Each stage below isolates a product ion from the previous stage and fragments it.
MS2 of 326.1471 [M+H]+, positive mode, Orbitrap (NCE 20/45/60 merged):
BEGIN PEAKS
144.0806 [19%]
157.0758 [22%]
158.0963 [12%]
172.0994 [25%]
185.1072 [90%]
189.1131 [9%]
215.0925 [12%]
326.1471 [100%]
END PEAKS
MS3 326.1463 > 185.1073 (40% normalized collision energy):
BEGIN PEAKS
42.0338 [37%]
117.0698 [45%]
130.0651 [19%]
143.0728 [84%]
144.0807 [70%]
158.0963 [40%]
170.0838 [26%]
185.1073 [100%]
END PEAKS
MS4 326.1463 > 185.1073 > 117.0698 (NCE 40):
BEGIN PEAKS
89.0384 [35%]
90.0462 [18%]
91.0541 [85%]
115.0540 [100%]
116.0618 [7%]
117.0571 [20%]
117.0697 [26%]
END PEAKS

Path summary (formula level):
C16H19F3N3O+ -(C4H6F3NO)-> C12H13N2+
{"formula": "C16H18F3N3O", "smiles": "Cn1nccc1-c1ccc(CCNC(=O)CCC(F)(F)F)cc1"}
